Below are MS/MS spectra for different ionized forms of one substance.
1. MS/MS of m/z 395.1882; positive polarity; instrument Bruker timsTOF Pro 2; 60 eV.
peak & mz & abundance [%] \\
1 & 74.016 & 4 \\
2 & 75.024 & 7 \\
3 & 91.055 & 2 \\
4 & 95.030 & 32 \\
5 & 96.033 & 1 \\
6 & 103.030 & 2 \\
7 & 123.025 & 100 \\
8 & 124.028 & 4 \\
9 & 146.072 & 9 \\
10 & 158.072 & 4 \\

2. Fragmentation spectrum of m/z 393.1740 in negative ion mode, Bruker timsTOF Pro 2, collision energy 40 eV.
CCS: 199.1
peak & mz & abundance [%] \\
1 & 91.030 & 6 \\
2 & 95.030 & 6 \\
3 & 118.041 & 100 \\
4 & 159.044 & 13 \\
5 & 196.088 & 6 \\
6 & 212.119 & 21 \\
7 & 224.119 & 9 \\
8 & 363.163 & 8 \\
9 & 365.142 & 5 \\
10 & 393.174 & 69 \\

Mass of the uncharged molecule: 394.1809 from 395.1882 as [M+H]+, 394.1813 from 393.1740 as [M-H]-.
Formula:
C22H23FN4O2
Annotate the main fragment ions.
from the [M+H]+ precursor, 158.072 C9H8N3+, 146.072 C8H8N3+, 123.025 C7H4FO+, 95.030 C6H4F+
Tentative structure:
N#Cc1ccc(NC2CCOC2C2CCN(C(=O)c3ccccc3F)CC2)nc1
